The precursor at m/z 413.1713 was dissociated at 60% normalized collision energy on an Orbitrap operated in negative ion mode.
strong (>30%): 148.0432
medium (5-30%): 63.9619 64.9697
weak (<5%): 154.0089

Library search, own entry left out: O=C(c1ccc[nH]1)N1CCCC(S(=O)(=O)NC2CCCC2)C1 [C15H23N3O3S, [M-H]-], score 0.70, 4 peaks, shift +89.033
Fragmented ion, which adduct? [M-H]-
Formula: C20H28F2N2O3S
Which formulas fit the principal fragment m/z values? 148.0432 C5H10NO2S-, 64.9697 HO2S-, 63.9619 O2S-
Assigned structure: c1(C)ccc(S(=O)(=O)N2CCCCC2)cc1C(=O)NCC1CCC(F)(F)CC1
